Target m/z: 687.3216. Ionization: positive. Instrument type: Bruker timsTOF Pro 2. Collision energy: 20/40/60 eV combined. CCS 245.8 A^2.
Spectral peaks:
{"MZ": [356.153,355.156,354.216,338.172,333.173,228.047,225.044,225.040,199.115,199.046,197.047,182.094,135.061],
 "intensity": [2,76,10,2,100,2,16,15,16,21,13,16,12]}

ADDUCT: [2M+Na]+
FORMULA: C17H21FN4O2
SMILES: CC(C)c1noc(CCNC(=O)NC2CCc3cc(F)ccc32)n1
NAME: 1-[(1R)-5-fluoro-2,3-dihydro-1H-inden-1-yl]-3-{2-[3-(propan-2-yl)-1,2,4-oxadiazol-5-yl]ethyl}urea
